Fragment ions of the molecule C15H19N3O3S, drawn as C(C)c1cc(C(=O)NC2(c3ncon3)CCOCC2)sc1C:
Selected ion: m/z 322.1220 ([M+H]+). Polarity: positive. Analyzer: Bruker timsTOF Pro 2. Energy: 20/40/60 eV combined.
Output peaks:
strong (>30%): 153.0376
medium (5-30%): 91.0543 155.0335
weak (<5%): 92.0617 110.0187
CCS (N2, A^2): 172.9
